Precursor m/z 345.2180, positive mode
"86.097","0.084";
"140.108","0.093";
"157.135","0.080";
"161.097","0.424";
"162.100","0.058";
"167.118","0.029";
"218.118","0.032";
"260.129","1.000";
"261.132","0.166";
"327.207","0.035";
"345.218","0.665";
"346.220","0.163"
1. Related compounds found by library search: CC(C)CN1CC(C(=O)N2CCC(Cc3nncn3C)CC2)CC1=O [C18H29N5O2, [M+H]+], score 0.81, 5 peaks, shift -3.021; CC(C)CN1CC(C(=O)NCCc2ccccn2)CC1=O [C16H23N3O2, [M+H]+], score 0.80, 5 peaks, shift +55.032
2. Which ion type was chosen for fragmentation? [M+H]+
3. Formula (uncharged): C20H28N2O3
4. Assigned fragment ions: 260.129 C15H18NO3+, 161.097 C11H13O+, 157.135 C8H17N2O+, 140.108 C8H14NO+, 86.097 C5H12N+
5. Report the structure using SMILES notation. O=C(CCNC(=O)C1(c2ccccc2)CCOCC1)NC1CCCC1
6. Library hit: N-cyclopentyl-3-[(4-phenyloxan-4-yl)formamido]propanamide
7. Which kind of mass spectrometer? Bruker timsTOF Pro 2
8. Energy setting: 20 eV
9. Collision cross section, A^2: 191.8
